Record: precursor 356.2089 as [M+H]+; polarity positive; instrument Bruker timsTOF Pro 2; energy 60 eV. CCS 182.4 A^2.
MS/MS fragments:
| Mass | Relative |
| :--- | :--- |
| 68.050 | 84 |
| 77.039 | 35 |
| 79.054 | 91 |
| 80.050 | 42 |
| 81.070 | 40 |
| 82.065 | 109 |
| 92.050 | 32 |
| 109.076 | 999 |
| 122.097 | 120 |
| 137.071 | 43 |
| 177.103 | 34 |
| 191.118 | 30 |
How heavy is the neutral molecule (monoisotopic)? 355.2008
Parent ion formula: C19H26N5O2+
Peak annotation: 122.097 C8H12N+; 109.076 C6H9N2+; 79.054 C6H7+
What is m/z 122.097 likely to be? C8H12N+
Which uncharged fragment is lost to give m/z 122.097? C11H14N4O2
Formula: C19H25N5O2
Count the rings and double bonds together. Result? 10
Substructure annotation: amide, pyrrolidine, pyrazole
Predicted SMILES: Cc1cc(C)n(CC(=O)N2CC3CCCC3(c3nnc(C4CC4)o3)C2)n1
